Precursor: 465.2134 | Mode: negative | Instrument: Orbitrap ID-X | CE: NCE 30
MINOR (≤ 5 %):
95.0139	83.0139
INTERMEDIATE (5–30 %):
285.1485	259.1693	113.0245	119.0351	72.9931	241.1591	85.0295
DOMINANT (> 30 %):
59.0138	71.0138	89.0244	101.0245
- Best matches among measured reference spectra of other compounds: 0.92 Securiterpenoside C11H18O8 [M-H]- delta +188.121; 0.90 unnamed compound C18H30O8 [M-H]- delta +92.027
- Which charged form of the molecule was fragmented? [M-H]-
- Elemental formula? C24H34O9
- Determine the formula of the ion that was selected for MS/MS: C24H33O9-
- Assign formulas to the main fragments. 285.1485 C18H21O3-; 119.0351 C4H7O4-; 113.0245 C5H5O3-; 101.0245 C4H5O3-; 89.0244 C3H5O3-; 72.9931 C2HO3-; 71.0138 C3H3O2-; 59.0138 C2H3O2-
- Chemical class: Organic oxygen compounds > Organooxygen compounds > Carbohydrates and carbohydrate conjugates
- Candidate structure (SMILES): CC(C)=CCc1cc(OC2OC(CO)C(O)C(O)C2O)cc(CC=C(C)C)c1C(O)C(=O)O
